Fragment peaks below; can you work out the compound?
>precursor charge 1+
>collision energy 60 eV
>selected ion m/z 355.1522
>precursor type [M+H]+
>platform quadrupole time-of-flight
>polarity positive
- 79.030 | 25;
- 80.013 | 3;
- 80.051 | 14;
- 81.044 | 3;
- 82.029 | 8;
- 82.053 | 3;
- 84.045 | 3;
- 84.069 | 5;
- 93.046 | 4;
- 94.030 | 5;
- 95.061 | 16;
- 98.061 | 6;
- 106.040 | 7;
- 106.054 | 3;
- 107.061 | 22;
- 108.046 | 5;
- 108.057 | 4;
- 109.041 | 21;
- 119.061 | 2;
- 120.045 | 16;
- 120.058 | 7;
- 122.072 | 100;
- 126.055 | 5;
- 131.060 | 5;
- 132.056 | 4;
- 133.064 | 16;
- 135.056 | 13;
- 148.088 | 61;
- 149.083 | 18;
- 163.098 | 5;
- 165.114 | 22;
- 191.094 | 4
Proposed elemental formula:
C17H18N6O3
Structure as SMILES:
c1(CCC(=O)N2CCN(c3cnccn3)CC2)nc(-c2ccoc2)no1
